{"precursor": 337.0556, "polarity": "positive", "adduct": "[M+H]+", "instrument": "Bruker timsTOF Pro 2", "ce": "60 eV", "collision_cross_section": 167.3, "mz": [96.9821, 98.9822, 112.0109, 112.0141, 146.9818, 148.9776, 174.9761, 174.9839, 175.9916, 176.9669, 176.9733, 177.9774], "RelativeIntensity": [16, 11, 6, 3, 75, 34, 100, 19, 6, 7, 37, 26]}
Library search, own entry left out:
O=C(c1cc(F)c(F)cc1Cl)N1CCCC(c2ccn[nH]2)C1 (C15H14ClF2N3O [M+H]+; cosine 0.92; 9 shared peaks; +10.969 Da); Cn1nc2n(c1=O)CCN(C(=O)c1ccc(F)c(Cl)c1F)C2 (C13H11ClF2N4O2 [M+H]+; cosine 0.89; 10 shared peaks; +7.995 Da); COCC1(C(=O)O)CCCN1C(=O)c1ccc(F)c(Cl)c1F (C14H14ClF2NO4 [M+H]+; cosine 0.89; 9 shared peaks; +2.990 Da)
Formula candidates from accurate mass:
C16H11ClF2N2O2 (+1.8 ppm), C12H4N10O3 (+4.6 ppm), C22H6F2N2 (-4.7 ppm), C11H13F5O4S (+8.5 ppm); 113 CHNOPSFCl formulas within 10 ppm
Assigned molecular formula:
C16H11ClF2N2O2
Annotated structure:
NC(=O)C1Cc2ccccc2N1C(=O)c1ccc(F)c(Cl)c1F
